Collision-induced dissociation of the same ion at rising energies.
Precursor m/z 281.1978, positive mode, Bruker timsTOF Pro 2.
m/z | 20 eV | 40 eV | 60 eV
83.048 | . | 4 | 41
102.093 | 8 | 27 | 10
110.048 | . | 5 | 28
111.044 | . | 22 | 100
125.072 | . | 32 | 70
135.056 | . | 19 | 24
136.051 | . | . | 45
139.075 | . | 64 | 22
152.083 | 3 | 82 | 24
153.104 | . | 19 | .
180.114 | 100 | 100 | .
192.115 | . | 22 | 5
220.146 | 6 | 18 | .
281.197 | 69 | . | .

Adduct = [M+H]+
Fragments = 220.146 C12H18N3O+, 192.115 C10H14N3O+, 180.114 C9H14N3O+, 152.083 C7H10N3O+, 136.051 C6H6N3O+, 135.056 C7H7N2O+, 125.072 C6H9N2O+, 110.048 C5H6N2O+
Formula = C14H24N4O2
Smiles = CCn1ccnc(N2CC(C)N(CCO)C(C)C2)c1=O
